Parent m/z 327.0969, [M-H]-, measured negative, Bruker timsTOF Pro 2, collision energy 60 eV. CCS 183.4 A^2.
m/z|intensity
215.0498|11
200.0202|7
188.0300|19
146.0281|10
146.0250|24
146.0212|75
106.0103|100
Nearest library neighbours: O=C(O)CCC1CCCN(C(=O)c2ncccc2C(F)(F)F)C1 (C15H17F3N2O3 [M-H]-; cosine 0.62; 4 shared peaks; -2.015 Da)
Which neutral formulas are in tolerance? C15H15F3N2O3 (+2.1 ppm), C12H20Cl2F2N4 (+2.6 ppm), C13H15ClF2N6 (+8.2 ppm), C14H21N2O3PS (+9.5 ppm); 69 CHNOPSFCl formulas within 10 ppm
From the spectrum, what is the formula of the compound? C15H15F3N2O3
What's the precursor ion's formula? C15H14F3N2O3-
Which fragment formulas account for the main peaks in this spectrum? 200.0202 C8H3F3N2O-; 146.0212 C6H3F3N-; 106.0103 C6HFN-
Give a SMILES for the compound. O=C(O)C1CC2CC(NC(=O)c3cc(C(F)(F)F)ccn3)C2C1
